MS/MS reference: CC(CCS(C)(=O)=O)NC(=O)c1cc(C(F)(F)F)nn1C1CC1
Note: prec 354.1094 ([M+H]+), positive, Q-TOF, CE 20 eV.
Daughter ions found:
[81.0010,29] = CH5O2S+
[135.0477,25] = C5H11O2S+
[177.0637,6] = C7H8F3N2+
[192.1057,3]
[203.0430,33] = C8H6F3N2O+
[206.0541,2] = C7H7F3N3O+
[220.0694,12] = C8H9F3N3O+
[232.0697,2] = C9H9F3N3O+
[234.0853,8] = C9H11F3N3O+
[274.1167,13] = C12H15F3N3O+
[326.0786,3] = C11H15F3N3O3S+
[334.1033,7] = C13H18F2N3O3S+
[354.1097,100] = C13H19F3N3O3S+
CCS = 174.2
